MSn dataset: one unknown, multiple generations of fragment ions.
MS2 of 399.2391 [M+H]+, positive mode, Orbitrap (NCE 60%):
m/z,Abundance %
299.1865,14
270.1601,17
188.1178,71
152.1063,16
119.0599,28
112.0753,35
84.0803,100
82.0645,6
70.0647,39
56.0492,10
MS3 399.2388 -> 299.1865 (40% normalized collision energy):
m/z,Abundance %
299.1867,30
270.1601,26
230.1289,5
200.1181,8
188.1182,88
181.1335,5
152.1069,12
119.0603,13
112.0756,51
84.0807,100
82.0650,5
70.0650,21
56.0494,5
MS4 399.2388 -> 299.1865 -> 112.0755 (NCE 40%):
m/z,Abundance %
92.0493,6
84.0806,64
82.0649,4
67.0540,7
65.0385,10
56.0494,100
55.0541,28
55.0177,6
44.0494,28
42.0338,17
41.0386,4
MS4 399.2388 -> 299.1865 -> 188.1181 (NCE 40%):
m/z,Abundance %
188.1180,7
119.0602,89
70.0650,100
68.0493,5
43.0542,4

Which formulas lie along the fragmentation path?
C22H31N4O3+ -(C5H8O2)-> C17H23N4O+ -(C11H13N3)-> C6H10NO+
C22H31N4O3+ -(C5H8O2)-> C17H23N4O+ -(C6H9NO)-> C11H14N3+
- Suggest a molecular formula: C22H30N4O3
- Connectivity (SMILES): CC(C)(C)OC(=O)N1CCCC(C(=O)N2CCC(n3cnc4ccccc43)C2)C1
